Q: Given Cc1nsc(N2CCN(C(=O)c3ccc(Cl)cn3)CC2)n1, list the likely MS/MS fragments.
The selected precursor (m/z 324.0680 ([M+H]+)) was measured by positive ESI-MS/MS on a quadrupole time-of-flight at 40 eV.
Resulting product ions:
- Dominant, above 30% of base peak: 111.995, 139.990
- Intermediate, 5-30%: 139.006, 140.998, 183.032, 209.048
- Minor, below 5%: 76.018, 101.017, 142.044, 171.962, 179.038
CCS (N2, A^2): 174.1
